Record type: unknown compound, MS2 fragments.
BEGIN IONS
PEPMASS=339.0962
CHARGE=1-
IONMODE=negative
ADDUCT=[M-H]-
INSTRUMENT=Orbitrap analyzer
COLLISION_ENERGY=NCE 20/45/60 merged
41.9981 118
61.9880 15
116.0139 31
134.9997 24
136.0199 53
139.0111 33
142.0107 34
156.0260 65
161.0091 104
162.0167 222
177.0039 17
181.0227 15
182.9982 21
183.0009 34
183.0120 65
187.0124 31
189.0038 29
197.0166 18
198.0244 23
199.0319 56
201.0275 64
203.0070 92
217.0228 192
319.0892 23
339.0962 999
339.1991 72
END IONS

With [M-H]- as the ion type, we get M = 339.0962 + 1.0073 = 340.1035.
Searched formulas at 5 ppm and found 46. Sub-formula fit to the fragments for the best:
C16H15F3N2O3 0.0 ppm, 97%
C11H21FN4O3S2 -1.3 ppm, 92%
C10H16F3N6O2P +3.0 ppm, 99%
Parsimony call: C16H15F3N2O3 (0.0 ppm, RDBE 9) beats C10H16F3N6O2P, which covers the fragments equally but needs more heteroatom kinds.
Consistent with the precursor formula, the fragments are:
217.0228 C8H4F3N2O2-, loss of C8H10O
203.0070 C7H2F3N2O2-, loss of C9H12O
187.0124 C7H2F3N2O-, loss of C9H12O2
183.0009 C7HF2N2O2-, loss of C9H13FO
162.0167 C6H3F3NO-, loss of C10H11NO2
161.0091 C6H2F3NO-, loss of C10H12NO2
142.0107 C6H2F2NO-, loss of C10H12FNO2
139.0111 C6HF2N2-, loss of C10H13FO3
41.9981 CNO-, loss of C15H14F3NO2; cyanate
Suggested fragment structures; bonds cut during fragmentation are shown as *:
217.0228 *CNC(=O)c1c[nH]c(=O)c(C(F)(F)F)c1
203.0070 *NC(=O)c1c[nH]c(=O)c(C(F)(F)F)c1
162.0167 *c1c[nH]c(=O)c(C(F)(F)F)c1
161.0091 *c1c[nH]c(=O)c(C(F)(F)F)c1
Record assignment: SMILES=c1(=O)[nH]cc(C(=O)NCC(C)(O)c2ccccc2)cc1C(F)(F)F; formula=C16H15F3N2O3
